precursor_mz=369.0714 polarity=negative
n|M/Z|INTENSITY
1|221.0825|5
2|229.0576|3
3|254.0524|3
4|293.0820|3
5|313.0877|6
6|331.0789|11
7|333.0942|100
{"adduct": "[M+Cl]-", "neutral_mass": "334.1030", "formula": "C19H12F2N4", "fragments": "333.0942 C19H11F2N4-; 313.0877 C19H10FN4-; 293.0820 C19H9N4-; 221.0825 C13H9N4-", "neutral_losses": "ClH (hydrogen chloride) to 333.0942", "class": "Organoheterocyclic compounds > Diazines > Pyrimidines and pyrimidine derivatives", "smiles": "c1(-c2nc(Nc3ccc(F)c(F)c3)c3ccccc3n2)ccncc1", "instrument": "Orbitrap ID-X", "collision_energy": "NCE 15/20/60 merged"}
